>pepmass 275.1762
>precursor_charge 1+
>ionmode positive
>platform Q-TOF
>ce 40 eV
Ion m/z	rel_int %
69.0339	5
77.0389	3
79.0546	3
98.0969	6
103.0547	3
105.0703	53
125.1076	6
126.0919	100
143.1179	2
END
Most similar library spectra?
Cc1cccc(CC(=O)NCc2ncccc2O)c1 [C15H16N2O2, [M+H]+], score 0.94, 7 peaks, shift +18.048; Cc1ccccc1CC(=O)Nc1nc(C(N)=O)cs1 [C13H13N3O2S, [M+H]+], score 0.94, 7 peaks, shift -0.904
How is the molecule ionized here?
[M+H]+
Candidate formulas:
C9H22N8S (+0.4 ppm), C13H23FN2O3 (-1.3 ppm), C16H22N2O2 (+2.9 ppm), C11H22F4N2O (+7.6 ppm), C13H26N2O2S (-9.4 ppm); 9 CHNOPSFCl formulas within 10 ppm
Best-fit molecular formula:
C16H22N2O2
Any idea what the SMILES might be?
Cc1cccc(CC(=O)NC(C)CN2CCCC2=O)c1
